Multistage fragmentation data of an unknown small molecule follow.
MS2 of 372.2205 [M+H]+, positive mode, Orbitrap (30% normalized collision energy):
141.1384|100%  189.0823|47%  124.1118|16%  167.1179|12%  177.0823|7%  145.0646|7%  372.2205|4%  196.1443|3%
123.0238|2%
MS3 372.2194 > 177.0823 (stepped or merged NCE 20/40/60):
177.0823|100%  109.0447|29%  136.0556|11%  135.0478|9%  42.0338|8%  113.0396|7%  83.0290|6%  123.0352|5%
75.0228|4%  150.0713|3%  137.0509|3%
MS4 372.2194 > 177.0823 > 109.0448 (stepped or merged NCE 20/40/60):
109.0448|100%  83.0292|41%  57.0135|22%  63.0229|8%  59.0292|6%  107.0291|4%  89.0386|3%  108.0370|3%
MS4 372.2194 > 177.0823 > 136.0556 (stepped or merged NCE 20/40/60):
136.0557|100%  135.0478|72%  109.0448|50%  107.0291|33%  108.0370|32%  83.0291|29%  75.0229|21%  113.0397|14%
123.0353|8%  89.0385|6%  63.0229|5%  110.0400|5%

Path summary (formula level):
C20H27FN5O+ -(C10H17N3O)-> C10H10FN2+ -(C2H3N)-> C8H7FN+
{"formula": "C20H26FN5O", "name": "3-{[1-(4-fluorophenyl)-3-methyl-1H-pyrazol-4-yl]methyl}-1-(octahydroindolizin-1-yl)urea", "smiles": "Cc1nn(-c2ccc(F)cc2)cc1CNC(=O)NC1CCN2CCCCC12"}
